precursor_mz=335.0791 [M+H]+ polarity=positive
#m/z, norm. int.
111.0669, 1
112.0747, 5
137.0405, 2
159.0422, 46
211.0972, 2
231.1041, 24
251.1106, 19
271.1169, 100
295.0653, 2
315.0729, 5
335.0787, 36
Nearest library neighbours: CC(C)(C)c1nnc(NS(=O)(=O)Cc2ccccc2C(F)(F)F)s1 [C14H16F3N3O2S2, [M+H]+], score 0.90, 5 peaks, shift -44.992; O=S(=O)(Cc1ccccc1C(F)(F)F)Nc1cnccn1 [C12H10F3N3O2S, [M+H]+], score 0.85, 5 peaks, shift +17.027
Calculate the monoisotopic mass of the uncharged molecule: 334.0711
Give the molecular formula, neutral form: C12H13F3N4O2S
Name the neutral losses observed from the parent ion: FH (hydrogen fluoride) to 315.0729
Substructure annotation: sulfonamide; benzene ring; trifluoromethyl
Translate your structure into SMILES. Cc1nc(NS(=O)(=O)Cc2ccccc2C(F)(F)F)n(C)n1
Which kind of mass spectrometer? Bruker timsTOF Pro 2
Which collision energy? 20 eV
CCS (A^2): 161.0
